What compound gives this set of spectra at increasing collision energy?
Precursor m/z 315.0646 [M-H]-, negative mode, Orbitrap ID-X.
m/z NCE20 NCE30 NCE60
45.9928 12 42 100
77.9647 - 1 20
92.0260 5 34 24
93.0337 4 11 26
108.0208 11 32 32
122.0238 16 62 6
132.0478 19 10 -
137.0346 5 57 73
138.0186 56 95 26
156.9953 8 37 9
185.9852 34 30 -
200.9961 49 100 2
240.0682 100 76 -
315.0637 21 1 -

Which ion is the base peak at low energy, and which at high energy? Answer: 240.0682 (C11H14NO3S-) and 45.9928 (NO2-), respectively.
Can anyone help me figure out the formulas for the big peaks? 240.0682 C11H14NO3S-, 200.9961 C6H5N2O4S-, 185.9852 C6H4NO4S-, 156.9953 C6H5O3S-, 132.0478 C5H10NOS-, 122.0238 C6H4NO2-, 93.0337 C6H5O-, 92.0260 C6H4O-. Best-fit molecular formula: C12H16N2O6S. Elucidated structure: c1ccc(S(=O)(=O)NC(CC(C)C)C(=O)O)c([N+](=O)[O-])c1.
